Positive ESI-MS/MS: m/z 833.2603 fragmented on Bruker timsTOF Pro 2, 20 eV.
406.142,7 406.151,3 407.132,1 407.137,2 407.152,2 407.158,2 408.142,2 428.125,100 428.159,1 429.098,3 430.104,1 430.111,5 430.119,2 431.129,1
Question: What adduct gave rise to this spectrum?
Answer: [2M+Na]+
Question: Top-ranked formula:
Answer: C19H23N3O5S
Question: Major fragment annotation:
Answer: 428.125 C19H23N3NaO5S+
